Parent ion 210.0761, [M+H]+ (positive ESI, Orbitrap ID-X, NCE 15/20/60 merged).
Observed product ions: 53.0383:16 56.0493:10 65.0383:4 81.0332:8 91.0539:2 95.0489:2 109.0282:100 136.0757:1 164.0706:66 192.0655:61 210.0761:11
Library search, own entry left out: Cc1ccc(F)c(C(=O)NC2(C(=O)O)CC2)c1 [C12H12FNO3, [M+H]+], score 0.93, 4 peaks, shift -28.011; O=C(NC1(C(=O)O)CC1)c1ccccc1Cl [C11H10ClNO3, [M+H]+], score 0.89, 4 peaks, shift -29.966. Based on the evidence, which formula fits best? C10H11NO4. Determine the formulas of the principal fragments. 192.0655 C10H10NO3+, 164.0706 C9H10NO2+, 109.0282 C6H5O2+, 81.0332 C5H5O+, 65.0383 C5H5+, 56.0493 C3H6N+, 53.0383 C4H5+. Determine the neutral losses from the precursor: H2O (water) to 192.0655, CH2O2 (formic acid (or H2O + CO)) to 164.0706. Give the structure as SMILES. Cc1ccoc1C(=O)NC1(C(=O)O)CC1.
